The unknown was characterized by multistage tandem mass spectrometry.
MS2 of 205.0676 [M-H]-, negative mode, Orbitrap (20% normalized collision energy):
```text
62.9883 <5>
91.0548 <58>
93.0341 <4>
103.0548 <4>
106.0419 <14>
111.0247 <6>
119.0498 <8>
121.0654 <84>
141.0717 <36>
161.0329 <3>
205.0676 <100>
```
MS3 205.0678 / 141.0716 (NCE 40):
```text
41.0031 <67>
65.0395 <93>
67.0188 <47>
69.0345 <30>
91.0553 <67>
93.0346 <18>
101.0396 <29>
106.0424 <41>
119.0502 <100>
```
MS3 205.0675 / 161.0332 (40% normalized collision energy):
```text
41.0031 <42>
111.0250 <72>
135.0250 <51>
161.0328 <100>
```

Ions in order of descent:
C9H11F2O3-, minus CHFO2 gives C8H10FO-
1. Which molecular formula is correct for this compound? C9H12F2O3
2. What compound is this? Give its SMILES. O=C(O)C1(C2CCOCC2)CC1(F)F
